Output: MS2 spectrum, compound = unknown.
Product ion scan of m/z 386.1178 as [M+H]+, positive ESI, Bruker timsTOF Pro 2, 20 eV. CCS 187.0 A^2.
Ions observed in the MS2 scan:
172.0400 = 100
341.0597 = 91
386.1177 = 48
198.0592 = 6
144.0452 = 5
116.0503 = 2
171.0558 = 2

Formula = C19H19N3O4S
Groups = amide; sulfonamide; benzene ring; pyridine
Smiles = CN(C)S(=O)(=O)c1ccccc1CNC(=O)c1cc(O)nc2ccccc12
